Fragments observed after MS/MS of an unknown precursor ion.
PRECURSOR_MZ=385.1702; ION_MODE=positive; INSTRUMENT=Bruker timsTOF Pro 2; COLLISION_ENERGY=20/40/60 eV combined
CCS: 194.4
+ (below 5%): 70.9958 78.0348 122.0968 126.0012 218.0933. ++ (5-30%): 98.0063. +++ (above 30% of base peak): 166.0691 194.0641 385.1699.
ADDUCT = [M+H]+
NEUTRAL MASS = 384.1620
FRAGMENTS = 194.0641 C10H12NOS+, 166.0691 C9H12NS+, 98.0063 C4H4NS+
FORMULA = C20H24N4O2S
RDBE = 11
SMILES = Cc1nc(C2CCCC2)sc1C(=O)N1CCN(C(=O)c2ccccn2)CC1
